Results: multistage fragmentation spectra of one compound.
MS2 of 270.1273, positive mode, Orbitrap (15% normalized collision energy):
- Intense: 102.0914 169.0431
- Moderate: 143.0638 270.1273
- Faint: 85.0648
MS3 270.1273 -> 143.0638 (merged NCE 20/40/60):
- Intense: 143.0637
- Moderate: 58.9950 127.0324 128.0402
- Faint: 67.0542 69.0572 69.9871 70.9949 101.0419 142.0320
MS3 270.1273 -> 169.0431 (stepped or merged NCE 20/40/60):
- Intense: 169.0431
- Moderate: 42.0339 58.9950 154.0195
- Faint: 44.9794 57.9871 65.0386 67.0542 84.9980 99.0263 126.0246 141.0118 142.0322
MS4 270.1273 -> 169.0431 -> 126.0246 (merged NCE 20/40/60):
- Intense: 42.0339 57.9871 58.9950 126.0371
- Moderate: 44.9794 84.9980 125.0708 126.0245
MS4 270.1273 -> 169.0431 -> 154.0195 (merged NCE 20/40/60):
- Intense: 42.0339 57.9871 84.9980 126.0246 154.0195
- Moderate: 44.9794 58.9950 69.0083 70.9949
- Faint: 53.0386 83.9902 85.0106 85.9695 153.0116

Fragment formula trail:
C12H20N3O2S+ -(C6H9NO2)-> C6H11N2S+
C12H20N3O2S+ -(C5H11NO)-> C7H9N2OS+ -(C2H3O)-> C5H6N2S+
C12H20N3O2S+ -(C5H11NO)-> C7H9N2OS+ -(CH3)-> C6H6N2OS+
adduct	[M+H]+
formula	C12H19N3O2S
smiles	CCc1nc(NC(=O)NCC2CCCO2)sc1C
